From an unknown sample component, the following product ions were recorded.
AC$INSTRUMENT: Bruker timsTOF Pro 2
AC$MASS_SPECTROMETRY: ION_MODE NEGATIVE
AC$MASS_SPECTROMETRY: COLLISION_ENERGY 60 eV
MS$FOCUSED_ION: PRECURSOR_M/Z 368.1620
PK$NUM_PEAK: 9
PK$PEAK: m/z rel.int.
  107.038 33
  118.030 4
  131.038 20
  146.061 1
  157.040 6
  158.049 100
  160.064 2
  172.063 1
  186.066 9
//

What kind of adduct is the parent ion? [M-H]-
Give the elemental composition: C20H23N3O4
Title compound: 4-({[1-(4-methoxyphenyl)-1H-pyrazol-3-yl]methyl}carbamoyl)bicyclo[2.2.1]heptane-1-carboxylic acid
SMILES: C1CC2(C(=O)NCc3ccn(-c4ccc(OC)cc4)n3)CCC1(C(=O)O)C2
